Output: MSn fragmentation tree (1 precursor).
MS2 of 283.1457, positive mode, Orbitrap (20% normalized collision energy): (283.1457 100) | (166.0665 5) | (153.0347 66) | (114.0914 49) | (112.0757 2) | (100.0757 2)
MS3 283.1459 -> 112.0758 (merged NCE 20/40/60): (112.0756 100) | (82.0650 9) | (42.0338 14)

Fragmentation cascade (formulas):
C14H20FN2O3+ -(C8H10FNO2)-> C6H10NO+
Question: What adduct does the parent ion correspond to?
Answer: [M+H]+
Question: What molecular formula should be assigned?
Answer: C14H19FN2O3
Question: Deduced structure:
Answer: COc1ccc(F)cc1C(=O)NCC1CN(C)CCO1
Question: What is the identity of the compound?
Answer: 5-fluoro-2-methoxy-N-[(4-methylmorpholin-2-yl)methyl]benzamide
